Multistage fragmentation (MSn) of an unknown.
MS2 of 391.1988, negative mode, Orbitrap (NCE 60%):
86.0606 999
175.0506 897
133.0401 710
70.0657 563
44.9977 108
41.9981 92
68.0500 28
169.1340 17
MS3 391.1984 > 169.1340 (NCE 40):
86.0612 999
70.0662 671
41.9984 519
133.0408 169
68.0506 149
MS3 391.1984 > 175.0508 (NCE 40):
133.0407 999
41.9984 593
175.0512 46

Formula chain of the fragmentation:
C19H27N4O5- -(C10H10N2O4)-> C9H17N2O-
C19H27N4O5- -(C10H20N2O3)-> C9H7N2O2-
Question: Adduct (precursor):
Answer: [M+HCOO]-
Question: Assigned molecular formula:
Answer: C18H26N4O3
Question: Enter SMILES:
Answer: CC(=O)Nc1cccc(NC(=O)N2CCCN(C(=O)C(C)C)CC2)c1
